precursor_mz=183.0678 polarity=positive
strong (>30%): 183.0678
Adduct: [M]+
Candidate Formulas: C12H9NO (-0.4 ppm), C4H11ClFN5 (-1.9 ppm)
Formula: C12H9NO
Precursor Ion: C12H9NO+
Rdbe: 9
Instrument: Orbitrap ID-X
Collision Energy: NCE 20%
